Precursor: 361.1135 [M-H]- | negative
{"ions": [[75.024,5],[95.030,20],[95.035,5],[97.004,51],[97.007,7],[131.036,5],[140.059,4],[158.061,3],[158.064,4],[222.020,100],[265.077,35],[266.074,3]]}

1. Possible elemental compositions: C19H20ClFN2O2 (+2.9 ppm), C10H16F2N10OS (+2.9 ppm), C22H16F2N2O (-6.3 ppm), C14H18ClF3N6 (-7.1 ppm); 107 CHNOPSFCl formulas within 10 ppm
2. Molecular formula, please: C19H20ClFN2O2
3. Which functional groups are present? amide, benzene ring, aryl fluoride, aryl chloride
4. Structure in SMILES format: CC(C)C(NC(=O)c1ccccc1F)C(=O)NCc1cccc(Cl)c1
5. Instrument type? Bruker timsTOF Pro 2
6. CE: 40 eV
7. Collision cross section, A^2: 187.0
